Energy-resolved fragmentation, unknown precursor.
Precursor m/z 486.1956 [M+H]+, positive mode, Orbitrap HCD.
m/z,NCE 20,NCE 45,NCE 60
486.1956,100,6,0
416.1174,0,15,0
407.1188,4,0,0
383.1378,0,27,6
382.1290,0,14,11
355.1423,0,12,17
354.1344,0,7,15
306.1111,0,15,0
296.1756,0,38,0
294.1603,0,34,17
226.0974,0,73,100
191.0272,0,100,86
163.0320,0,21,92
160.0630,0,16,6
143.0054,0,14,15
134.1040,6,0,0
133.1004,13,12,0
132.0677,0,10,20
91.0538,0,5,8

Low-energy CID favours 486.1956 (C27H28N5O2S+), whereas high-energy CID favours 226.0974 (C13H12N3O+).
Question: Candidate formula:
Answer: C27H27N5O2S
Question: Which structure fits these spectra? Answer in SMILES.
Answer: c1cccn2c(=O)cc(CSc3nc4c(-c5ccccc5)cn(C)c4c(=O)n3CCC(C)C)nc12
